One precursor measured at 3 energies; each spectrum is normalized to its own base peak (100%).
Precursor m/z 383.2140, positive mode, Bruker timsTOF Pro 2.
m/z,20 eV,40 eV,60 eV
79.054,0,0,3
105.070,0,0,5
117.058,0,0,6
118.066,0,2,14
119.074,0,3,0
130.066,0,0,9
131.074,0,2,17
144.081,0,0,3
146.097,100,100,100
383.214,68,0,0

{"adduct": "[M+H]+", "formula": "C23H27FN2O2", "smiles": "CC(C(=O)NCC1(c2ccc(F)cc2)CCOCC1)N1CCc2ccccc21", "name": "2-(2,3-dihydro-1H-indol-1-yl)-N-{[4-(4-fluorophenyl)oxan-4-yl]methyl}propanamide"}
